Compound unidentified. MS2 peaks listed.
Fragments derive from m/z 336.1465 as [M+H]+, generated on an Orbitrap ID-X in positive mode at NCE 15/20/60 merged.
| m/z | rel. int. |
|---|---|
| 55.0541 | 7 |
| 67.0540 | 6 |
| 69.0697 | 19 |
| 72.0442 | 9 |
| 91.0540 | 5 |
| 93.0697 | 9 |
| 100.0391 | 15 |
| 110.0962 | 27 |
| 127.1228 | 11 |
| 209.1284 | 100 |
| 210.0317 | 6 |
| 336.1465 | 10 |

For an [M+H]+ ion, the uncharged species has mass 336.1465 - 1.0073 = 335.1392 Da.
Accurate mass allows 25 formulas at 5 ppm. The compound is C17H22ClN3O2 (-2.5 ppm, 8 rings plus double bonds).
Product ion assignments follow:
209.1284 C11H17N2O2+, loss of C6H6ClN
127.1228 C7H15N2+, loss of C10H8ClNO2
110.0962 C7H12N+, loss of C10H11ClN2O2
100.0391 C4H6NO2+, loss of C13H17ClN2
69.0697 C5H9+, loss of C12H14ClN3O2
Matched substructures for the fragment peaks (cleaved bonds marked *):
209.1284 *C(=O)CCC(=O)NN=C1CCCC1CC
127.1228 *NN=C1CCCC1CC
110.0962 *N=C1CCCC1CC
69.0697 *CCC(*)CC
Output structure C(=O)(CCC(=O)Nc1ccccc1Cl)NN=C1CCCC1CC, formula C17H22ClN3O2.
